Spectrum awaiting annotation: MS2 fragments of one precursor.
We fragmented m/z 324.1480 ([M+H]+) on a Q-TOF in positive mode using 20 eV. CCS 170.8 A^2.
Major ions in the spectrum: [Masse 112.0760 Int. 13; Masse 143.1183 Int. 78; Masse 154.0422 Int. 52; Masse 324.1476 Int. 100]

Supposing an [M+H]+ ion, M works out to 324.1480 - 1.0073 = 323.1407 Da.
Note: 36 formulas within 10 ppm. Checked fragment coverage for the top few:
C9H22ClN9S -0.1 ppm, 100%
C16H22ClN3O2 +2.1 ppm, 100%
C12H15F2N9 -3.5 ppm, 100%
C17H17N5O2 +7.7 ppm, 100%
The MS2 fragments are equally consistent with C16H22ClN3O2 and with C12H15F2N9; C16H22ClN3O2 is the formula (+2.1 ppm, RDBE 7).
Taking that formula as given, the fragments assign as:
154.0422 C8H9ClN+, loss of C8H14N2O2
143.1183 C7H15N2O+, loss of C9H8ClNO
112.0760 C6H10NO+, loss of C10H13ClN2O
Explained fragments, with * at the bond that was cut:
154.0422 *CNc1c(C)cccc1Cl
143.1183 *N1CCC(C(=O)NC)CC1
The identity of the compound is CNC(=O)C1CCN(C(=O)CNc2c(C)cccc2Cl)CC1, formula C16H22ClN3O2.
